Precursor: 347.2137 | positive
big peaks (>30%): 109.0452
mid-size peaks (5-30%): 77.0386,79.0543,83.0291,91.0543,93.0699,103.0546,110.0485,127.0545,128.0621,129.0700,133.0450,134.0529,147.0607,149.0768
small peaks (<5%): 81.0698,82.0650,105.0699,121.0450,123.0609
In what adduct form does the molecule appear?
[M+H]+
Mass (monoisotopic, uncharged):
346.2057
Formula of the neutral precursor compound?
C20H27FN2O2
Determine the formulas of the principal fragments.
149.0768 C10H10F+; 134.0529 C9H7F+; 109.0452 C7H6F+; 91.0543 C7H7+; 77.0386 C6H5+
What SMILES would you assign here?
CC1(C)CC2(CO1)CC(NC(=O)NC1CC(c3cccc(F)c3)C1)C2
MS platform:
Bruker timsTOF Pro 2
Energy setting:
60 eV
CCS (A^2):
198.8
